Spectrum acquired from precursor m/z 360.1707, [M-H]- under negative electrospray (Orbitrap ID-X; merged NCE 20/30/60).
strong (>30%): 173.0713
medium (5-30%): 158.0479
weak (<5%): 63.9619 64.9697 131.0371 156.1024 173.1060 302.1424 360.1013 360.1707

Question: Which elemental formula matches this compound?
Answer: C22H23N3O2
Question: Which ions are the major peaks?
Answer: 173.0713 C10H9N2O-; 158.0479 C9H6N2O-
Question: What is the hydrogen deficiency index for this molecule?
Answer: 13
Question: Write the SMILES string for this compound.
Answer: Cn1c(=O)ccc2ccc(NC(=O)NC3(C)CCCc4ccccc43)cc21
